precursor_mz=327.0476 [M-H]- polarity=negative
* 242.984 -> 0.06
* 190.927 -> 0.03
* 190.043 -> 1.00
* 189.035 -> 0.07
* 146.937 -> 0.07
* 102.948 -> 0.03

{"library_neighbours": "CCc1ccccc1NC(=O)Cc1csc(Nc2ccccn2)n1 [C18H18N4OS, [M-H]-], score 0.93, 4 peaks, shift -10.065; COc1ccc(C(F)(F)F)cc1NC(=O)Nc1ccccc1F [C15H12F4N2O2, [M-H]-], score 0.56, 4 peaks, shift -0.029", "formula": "C16H13ClN4S", "groups": "thioether, benzene ring, aryl chloride", "smiles": "Clc1ccccc1C1Nn2c(Cc3ccccc3)nnc2S1", "instrument": "Orbitrap ID-X", "collision_energy": "20% (normalized)"}
